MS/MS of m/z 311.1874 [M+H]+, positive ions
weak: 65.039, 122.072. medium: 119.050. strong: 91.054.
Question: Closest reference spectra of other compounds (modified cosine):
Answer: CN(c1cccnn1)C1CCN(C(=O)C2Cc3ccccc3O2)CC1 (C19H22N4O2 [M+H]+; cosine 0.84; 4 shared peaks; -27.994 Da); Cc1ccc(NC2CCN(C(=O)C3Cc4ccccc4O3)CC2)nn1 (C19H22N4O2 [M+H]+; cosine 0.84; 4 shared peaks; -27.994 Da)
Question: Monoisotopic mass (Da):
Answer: 310.1794
Question: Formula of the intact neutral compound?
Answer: C18H22N4O
Question: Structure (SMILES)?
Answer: O=C(c1ccccc1C)N1CCCN(c2ccc(C)nn2)CC1
Question: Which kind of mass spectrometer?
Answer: Bruker timsTOF Pro 2
Question: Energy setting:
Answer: 60 eV
Question: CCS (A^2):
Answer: 168.4
